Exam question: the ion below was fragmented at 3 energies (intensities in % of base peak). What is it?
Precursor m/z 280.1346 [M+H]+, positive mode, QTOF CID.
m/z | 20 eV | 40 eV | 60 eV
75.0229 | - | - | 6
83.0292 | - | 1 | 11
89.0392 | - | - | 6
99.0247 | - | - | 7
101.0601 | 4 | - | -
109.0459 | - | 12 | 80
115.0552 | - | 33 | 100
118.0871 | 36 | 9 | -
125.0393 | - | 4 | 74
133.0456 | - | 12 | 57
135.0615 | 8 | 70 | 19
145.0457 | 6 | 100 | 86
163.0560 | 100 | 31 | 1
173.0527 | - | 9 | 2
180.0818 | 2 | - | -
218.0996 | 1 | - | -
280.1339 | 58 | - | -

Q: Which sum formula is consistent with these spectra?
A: C15H18FNO3
Q: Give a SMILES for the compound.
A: O=C(NCC1COCCO1)C1CC1c1cccc(F)c1
